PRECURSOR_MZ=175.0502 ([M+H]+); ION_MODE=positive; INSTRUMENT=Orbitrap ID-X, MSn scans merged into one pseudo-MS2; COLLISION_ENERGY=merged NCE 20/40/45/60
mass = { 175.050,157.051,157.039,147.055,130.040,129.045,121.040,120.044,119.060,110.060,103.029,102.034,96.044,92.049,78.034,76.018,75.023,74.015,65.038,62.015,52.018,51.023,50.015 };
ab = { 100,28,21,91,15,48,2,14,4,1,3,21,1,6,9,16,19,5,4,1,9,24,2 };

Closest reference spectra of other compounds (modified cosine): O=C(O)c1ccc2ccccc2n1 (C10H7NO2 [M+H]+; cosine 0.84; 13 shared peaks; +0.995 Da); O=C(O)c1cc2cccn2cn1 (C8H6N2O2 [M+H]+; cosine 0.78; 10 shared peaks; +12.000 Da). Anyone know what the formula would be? C9H6N2O2. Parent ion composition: C9H7N2O2+. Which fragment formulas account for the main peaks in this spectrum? 157.039 C9H5N2O+; 147.055 C8H7N2O+; 129.045 C8H5N2+. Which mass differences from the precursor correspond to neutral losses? H2O (water) to 157.039, CO (carbon monoxide) to 147.055, CH2O2 (formic acid (or H2O + CO)) to 129.045. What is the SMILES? O=C(O)c1cccc2nccnc12. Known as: quinoxaline-5-carboxylic acid.
